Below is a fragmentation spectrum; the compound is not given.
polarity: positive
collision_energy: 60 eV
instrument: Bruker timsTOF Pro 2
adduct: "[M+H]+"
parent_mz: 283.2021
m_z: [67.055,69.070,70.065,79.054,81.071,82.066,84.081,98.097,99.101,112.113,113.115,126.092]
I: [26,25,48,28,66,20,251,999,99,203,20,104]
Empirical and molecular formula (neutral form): C15H26N2O3. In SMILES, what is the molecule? O=C1CCCCCN1CC(=O)N1CCCCC1CCO.
